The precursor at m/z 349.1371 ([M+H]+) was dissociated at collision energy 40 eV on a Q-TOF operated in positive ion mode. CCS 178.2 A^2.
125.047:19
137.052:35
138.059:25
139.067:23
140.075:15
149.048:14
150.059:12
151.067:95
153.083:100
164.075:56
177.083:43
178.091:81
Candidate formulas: C17H23ClF2O3 (-1.6 ppm), C18H21FN2O2S (-2.7 ppm), C18H18F2N2O3 (+3.7 ppm), C22H21O2P (+5.5 ppm); 86 CHNOPSFCl formulas within 10 ppm. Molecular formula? C18H18F2N2O3. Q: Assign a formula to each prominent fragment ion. 177.083 C10H10FN2+, 151.067 C8H8FN2+, 138.059 C7H7FN2+. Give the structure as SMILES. O(CC(O)CN1CCC(=O)Nc2cc(F)ccc21)c1ccc(F)cc1.
